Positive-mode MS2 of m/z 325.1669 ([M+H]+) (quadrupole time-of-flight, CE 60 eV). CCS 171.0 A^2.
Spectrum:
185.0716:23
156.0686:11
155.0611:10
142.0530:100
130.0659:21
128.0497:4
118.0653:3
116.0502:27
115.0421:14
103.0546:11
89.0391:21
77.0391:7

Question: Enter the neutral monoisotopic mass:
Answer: 324.1586
Question: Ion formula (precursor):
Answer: C18H21N4O2+
Question: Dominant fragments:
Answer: 185.0716 C11H9N2O+, 156.0686 C10H8N2+, 155.0611 C10H7N2+, 142.0530 C9H6N2+, 77.0391 C6H5+
Question: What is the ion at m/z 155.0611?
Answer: C10H7N2+
Question: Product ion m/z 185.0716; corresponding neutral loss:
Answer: C7H12N2O
Question: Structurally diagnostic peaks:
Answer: 77.0391 = phenyl
Question: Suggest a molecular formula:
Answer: C18H20N4O2
Question: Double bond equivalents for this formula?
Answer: 11
Question: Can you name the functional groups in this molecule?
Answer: amide, nitrile, benzene ring
Question: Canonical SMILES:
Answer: CCN(CC(C)C#N)C(=O)c1nn(-c2ccccc2)c(C)cc1=O
